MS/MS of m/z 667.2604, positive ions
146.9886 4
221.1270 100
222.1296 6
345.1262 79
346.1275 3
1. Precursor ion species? [2M+Na]+
2. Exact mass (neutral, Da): 322.1351
3. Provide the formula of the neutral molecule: C16H22N2O3S
4. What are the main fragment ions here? 221.1270 C10H18N2NaO2+
5. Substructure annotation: amide, alcohol, tertiary amine, thioether, benzene ring, piperazine
6. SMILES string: S1CC(C(=O)N2CCN(CC(C)O)CC2)Oc2ccccc21
7. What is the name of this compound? 1-[4-(2,3-dihydro-1,4-benzoxathiine-2-carbonyl)piperazin-1-yl]propan-2-ol
8. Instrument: Bruker timsTOF Pro 2
9. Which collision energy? 60 eV
10. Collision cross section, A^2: 259.3
